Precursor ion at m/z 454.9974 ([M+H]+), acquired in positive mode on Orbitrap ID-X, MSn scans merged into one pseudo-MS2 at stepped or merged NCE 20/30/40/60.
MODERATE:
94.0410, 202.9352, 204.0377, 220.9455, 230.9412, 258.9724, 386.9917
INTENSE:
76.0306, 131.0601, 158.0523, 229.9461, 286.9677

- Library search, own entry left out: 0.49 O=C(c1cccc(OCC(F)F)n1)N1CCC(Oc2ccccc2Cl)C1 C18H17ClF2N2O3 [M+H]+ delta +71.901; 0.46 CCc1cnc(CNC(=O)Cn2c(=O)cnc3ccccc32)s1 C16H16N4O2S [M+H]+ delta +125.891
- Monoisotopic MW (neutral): 453.9914
- Which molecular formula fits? C14H11F4IN4O
- Functional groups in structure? amide, benzene ring, pyrazole
- Structural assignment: O=C(Cn1nc(C(F)F)cc1C(F)F)NN=Cc1cccc(I)c1
